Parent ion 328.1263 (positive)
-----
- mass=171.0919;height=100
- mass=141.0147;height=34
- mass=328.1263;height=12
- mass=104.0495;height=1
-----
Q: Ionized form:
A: [M+H]+
Q: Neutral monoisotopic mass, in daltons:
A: 327.1183
Q: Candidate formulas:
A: C15H16F3N3O2 (-1.3 ppm), C12H23ClFN3O2S (+2.0 ppm), C18H15F2N3O (+2.2 ppm), C10H19F6N3S (-4.2 ppm), C18H18FN3S (-4.7 ppm); 29 CHNOPSFCl formulas within 5 ppm
Q: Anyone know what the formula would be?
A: C18H15F2N3O
Q: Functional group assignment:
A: amide, benzene ring, pyrazole, aryl fluoride
Q: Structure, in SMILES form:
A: O=C(NCCc1cnn(-c2ccccc2)c1)c1cccc(F)c1F
Q: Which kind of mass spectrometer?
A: Orbitrap ID-X
Q: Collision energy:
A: NCE 30
